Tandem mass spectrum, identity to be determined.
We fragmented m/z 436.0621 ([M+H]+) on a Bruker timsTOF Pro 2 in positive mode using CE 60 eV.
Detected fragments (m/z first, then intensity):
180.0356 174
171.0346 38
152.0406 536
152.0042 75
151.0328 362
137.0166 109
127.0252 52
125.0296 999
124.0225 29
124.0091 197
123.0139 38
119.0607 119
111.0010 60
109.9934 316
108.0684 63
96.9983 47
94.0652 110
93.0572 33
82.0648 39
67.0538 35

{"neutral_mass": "435.0534", "formula": "C16H16F3N3O4S2", "rdbe": "9", "groups": "ester; sulfonamide; pyridine; thiazole; trifluoromethyl", "smiles": "CCOC(=O)c1nc2c(s1)N(S(=O)(=O)c1ccc(C(F)(F)F)nc1)CCCC2"}
